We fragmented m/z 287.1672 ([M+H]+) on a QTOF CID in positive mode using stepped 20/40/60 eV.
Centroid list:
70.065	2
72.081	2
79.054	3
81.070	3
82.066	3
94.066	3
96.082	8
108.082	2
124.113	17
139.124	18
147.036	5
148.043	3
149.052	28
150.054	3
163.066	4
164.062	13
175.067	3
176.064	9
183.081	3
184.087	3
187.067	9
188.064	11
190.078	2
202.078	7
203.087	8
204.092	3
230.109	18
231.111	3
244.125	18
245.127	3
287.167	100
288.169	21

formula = C16H19FN4
smiles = CN1CCC2CCC(C1)N2c1ncnc2cccc(F)c12
